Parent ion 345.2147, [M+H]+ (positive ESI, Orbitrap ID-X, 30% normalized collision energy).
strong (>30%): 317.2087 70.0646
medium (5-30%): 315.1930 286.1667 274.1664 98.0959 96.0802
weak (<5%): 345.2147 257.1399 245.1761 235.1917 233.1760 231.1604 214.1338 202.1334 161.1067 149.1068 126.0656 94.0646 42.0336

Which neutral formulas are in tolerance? C16H24N8O (+0.3 ppm), C16H32N4S2 (+1.7 ppm), C20H31ClF2 (-2.4 ppm), C11H24F4N8 (+4.1 ppm), C15H28N4O5 (+4.2 ppm); 13 CHNOPSFCl formulas within 5 ppm
What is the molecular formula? C16H24N8O
Major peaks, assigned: 245.1761 C14H21N4+, 235.1917 C13H23N4+, 233.1760 C13H21N4+, 202.1334 C12H16N3+, 149.1068 C9H13N2+, 98.0959 C6H12N+, 96.0802 C6H10N+, 70.0646 C4H8N+
Identify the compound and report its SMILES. Cc1nc(C2CCN(C)CC2)c2n1CCN(C(=O)Cn1cnnn1)C2
